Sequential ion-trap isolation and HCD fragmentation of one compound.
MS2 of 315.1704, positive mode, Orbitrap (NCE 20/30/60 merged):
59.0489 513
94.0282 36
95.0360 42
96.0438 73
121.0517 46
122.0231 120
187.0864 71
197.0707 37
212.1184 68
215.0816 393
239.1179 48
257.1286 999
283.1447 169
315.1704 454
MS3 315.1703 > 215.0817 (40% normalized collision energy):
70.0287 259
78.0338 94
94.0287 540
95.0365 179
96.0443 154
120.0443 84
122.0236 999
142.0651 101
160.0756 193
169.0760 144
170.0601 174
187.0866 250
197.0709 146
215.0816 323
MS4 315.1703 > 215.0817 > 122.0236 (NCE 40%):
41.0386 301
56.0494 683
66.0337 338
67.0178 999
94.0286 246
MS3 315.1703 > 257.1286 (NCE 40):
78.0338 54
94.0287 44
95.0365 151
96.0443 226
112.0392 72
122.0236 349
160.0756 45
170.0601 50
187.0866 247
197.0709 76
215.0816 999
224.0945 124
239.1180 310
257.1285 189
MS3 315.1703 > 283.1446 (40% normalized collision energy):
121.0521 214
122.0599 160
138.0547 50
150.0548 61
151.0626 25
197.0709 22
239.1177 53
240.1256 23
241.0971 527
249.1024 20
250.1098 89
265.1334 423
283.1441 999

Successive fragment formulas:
C18H23N2O3+ -(C6H12O)-> C12H11N2O2+ -(C6H7N)-> C6H4NO2+
C18H23N2O3+ -(C3H6O)-> C15H17N2O2+
C18H23N2O3+ -(CH4O)-> C17H19N2O2+
Give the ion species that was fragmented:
[M+H]+
Formula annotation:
C18H22N2O3
Annotation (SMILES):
COCCOc1cc(C(=O)Nc2ccccc2C(C)C)ccn1
